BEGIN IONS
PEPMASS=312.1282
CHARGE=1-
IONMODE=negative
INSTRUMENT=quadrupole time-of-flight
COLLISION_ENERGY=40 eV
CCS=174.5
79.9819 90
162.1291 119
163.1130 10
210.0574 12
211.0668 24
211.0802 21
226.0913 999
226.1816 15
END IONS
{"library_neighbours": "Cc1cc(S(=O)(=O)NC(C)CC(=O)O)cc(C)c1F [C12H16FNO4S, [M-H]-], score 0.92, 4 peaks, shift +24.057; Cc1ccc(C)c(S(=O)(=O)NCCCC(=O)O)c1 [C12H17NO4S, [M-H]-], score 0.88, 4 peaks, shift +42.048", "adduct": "[M-H]-", "formula": "C15H23NO4S", "fragments": "226.0913 C11H16NO2S-, 79.9819 H2NO2S-", "name": "4-(5-tert-butyl-2-methylbenzenesulfonamido)butanoic acid", "smiles": "Cc1ccc(C(C)(C)C)cc1S(=O)(=O)NCCCC(=O)O"}
